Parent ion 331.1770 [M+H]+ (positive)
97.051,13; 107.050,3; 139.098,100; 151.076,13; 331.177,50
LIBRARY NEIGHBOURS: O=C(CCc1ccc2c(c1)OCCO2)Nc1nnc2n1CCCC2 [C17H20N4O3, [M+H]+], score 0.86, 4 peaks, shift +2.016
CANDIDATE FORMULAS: C9H24ClFN8O2 (+0.7 ppm), C11H28Cl2N6O (-1.3 ppm), C17H22N4O3 (+1.6 ppm), C13H26F3N2O2P (+4.0 ppm); 39 CHNOPSFCl formulas within 10 ppm
FORMULA: C17H22N4O3
SMILES: COc1ccc(CCC(=O)Nc2nnc3n2CCCC3)cc1OC
INSTRUMENT: Bruker timsTOF Pro 2
COLLISION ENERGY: stepped 20/40/60 eV
CCS: 171.4
